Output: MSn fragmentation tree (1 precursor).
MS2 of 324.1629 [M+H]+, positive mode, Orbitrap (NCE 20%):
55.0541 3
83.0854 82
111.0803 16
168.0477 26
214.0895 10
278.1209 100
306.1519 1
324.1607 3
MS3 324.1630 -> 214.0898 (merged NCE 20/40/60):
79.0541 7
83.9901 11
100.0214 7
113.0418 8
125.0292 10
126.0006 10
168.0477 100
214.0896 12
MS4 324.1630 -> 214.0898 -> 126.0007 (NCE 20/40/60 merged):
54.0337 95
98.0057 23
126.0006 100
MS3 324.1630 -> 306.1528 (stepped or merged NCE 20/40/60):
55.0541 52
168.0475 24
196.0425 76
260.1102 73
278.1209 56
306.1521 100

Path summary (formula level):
C17H26NO3S+ -(C7H10O)-> C10H16NO2S+
C17H26NO3S+ -(H2O)-> C17H24NO2S+
formula	C17H25NO3S
smiles	CCOC(=O)c1cc(C(C)C)sc1NC(=O)C1CCCCC1
